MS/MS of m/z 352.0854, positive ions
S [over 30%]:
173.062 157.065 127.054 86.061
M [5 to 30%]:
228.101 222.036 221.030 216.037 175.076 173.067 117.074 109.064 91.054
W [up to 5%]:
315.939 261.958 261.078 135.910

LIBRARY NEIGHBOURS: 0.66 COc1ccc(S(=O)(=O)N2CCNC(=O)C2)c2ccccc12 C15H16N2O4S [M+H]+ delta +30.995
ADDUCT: [M+H]+
NEUTRAL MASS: 351.0777
FORMULA: C16H17NO6S
SMILES: COc1ccc(S(=O)(=O)N2CCOCC2C(=O)O)c2ccccc12
NAME: 4-[(4-methoxynaphthalen-1-yl)sulfonyl]morpholine-3-carboxylic acid
INSTRUMENT: Bruker timsTOF Pro 2
COLLISION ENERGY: 20/40/60 eV combined
CCS: 183.8
